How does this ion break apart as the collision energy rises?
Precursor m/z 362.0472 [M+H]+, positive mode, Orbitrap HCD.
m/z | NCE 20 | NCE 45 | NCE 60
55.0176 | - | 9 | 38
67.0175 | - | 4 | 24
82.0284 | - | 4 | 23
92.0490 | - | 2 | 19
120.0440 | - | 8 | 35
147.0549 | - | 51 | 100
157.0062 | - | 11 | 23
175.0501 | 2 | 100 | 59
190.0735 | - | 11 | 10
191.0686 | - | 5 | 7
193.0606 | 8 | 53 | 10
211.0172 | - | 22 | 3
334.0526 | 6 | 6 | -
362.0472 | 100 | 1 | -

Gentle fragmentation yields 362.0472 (C12H16N3O6S2+) as the main ion, while stronger fragmentation makes 147.0549 (C8H7N2O+) the main ion.
Fragments: 211.0172 C8H7N2O3S+, 175.0501 C9H7N2O2+, 157.0062 C5H5N2O2S+, 147.0549 C8H7N2O+, 82.0284 C4H4NO+, 67.0175 C4H3O+, 55.0176 C3H3O+
Formula: C12H15N3O6S2
Smiles: CS(=O)(=O)CCNS(=O)(=O)c1ccc(N2C(=O)CCC2=O)nc1
